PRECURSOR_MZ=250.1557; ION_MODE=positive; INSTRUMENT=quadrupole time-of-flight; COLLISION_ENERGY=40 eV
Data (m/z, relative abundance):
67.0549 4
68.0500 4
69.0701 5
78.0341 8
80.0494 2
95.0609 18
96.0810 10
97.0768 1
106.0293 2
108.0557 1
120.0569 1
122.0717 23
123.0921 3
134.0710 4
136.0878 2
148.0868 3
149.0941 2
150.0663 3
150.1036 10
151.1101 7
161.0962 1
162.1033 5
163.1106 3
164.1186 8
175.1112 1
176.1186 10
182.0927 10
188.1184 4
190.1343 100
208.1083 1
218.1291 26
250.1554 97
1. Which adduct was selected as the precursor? [M+H]+
2. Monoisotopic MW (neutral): 249.1477
3. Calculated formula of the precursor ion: C13H20N3O2+
4. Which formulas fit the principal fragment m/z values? 218.1291 C12H16N3O+, 190.1343 C11H16N3+, 122.0717 C6H8N3+
5. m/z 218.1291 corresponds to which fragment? C12H16N3O+
6. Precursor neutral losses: CH4O (methanol) to 218.1291
7. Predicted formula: C13H19N3O2
8. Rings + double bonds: 6
9. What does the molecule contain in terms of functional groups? ester, methoxy
10. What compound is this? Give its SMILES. COC(=O)C1CCc2nnc(C3CCCC3)n2C1
